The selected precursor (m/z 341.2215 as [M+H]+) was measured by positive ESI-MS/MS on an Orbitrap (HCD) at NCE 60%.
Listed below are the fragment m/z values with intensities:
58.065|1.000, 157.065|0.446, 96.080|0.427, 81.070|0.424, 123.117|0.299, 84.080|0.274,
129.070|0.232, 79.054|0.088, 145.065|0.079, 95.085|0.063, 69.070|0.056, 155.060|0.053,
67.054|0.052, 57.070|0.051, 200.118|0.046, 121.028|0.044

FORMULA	C21H28N2O2
SMILES	C(=O)(COc1ccc2ccccc2c1)NC1CC(C)(C)NC(C)(C)C1
